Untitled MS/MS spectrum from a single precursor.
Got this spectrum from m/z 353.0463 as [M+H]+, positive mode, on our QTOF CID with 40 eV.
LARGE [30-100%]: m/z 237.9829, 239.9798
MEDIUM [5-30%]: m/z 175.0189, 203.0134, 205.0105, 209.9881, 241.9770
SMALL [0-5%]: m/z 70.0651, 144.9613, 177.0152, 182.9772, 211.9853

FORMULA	C16H14Cl2N2O3
SMILES	O=C(c1cccc(Oc2ccc(Cl)c(Cl)c2)n1)N1CCC(O)C1
